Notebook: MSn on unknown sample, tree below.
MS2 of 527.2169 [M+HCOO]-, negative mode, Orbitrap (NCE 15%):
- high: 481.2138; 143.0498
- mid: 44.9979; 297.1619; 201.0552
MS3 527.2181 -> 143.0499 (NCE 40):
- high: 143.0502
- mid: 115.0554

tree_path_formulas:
C31H31N2O6- -(C21H24N2O5)-> C10H7O-
Formula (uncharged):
C30H30N2O4
Output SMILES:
c1c(OCC(=O)NC2CCCCC2NC(=O)COc2ccc3ccccc3c2)ccc2ccccc12
